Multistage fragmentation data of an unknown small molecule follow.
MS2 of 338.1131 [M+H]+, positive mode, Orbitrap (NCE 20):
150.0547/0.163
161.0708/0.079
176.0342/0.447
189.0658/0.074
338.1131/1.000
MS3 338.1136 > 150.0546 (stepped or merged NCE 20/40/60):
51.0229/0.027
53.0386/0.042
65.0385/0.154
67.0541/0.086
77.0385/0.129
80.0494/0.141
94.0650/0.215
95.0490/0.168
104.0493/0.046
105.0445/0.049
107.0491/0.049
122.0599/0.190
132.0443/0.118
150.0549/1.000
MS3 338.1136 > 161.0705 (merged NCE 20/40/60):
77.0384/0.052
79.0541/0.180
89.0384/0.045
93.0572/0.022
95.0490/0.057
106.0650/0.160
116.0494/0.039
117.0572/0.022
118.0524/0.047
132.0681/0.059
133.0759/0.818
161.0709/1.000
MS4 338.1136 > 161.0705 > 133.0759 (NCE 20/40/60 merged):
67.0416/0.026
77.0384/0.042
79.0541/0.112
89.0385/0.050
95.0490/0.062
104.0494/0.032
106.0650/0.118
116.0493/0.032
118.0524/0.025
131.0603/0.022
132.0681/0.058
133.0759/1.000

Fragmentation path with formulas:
C18H16N3O4+ -(C10H8N2O2)-> C8H8NO2+
C18H16N3O4+ -(C9H7NO3)-> C9H9N2O+ -(CO)-> C8H9N2+
{"formula": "C18H15N3O4", "smiles": "O=C1CCc2cc(NC(=O)c3ccc4c(c3)OCC(=O)N4)ccc2N1"}
